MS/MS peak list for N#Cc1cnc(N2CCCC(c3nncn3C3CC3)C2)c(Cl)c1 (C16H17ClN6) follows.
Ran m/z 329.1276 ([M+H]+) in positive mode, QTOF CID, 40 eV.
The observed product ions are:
180.034 | 100 / 176.119 | 91 / 166.017 | 48 / 192.033 | 47 / 134.072 | 42 / 136.087 | 42 / 329.129 | 38 / 122.072 | 37 / 162.103 | 36 / 219.056 | 34 / 206.049 | 30 / 135.079 | 23
CCS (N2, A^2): 174.2
